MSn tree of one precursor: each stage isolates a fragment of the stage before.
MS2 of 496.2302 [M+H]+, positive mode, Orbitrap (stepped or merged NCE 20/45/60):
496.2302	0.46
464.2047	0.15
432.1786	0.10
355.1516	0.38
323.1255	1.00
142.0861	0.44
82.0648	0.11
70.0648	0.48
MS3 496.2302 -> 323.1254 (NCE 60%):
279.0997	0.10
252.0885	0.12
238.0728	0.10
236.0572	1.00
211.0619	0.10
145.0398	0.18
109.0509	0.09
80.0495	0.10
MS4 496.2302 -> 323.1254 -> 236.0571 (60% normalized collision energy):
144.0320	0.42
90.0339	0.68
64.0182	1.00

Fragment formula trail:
C24H30N7O5+ -(C8H15NO3)-> C16H15N6O2+ -(C4H9NO)-> C12H6N5O+
FORMULA	C24H29N7O5
SMILES	COC(=O)Nc1ccc(-c2nc(N3CCOCC3)c3cnn(C4CCN(C(=O)OC)CC4)c3n2)cc1
